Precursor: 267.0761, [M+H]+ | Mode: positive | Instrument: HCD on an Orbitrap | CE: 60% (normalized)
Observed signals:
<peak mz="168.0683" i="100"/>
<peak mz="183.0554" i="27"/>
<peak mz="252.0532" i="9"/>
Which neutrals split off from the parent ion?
CH3 (a methyl radical) to 252.0532
Which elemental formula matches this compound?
C15H10N2O3
Enter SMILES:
COc1c(O)c(=O)n2c3ccccc3c3ccnc1c32
What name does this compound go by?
Nigakinone
